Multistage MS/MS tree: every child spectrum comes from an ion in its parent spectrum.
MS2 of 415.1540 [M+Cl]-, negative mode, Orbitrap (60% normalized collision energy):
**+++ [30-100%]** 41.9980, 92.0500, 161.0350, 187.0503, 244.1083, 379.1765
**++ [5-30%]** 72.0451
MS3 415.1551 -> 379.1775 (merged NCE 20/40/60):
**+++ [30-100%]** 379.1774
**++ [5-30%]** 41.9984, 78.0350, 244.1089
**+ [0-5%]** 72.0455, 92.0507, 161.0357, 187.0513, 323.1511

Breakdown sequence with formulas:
C21H24ClN4O3- -(ClH)-> C21H23N4O3-
Formula: C21H24N4O3. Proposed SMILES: CCC(=O)N1CCCN(C(=O)c2cccc(NC(=O)c3cccnc3)c2)CC1.
